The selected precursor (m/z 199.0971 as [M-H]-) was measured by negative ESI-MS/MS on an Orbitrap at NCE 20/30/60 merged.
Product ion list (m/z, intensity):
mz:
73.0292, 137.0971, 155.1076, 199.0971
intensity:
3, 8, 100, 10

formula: C10H16O4
smiles: CC(CC=CCC(C)C(=O)O)C(=O)O
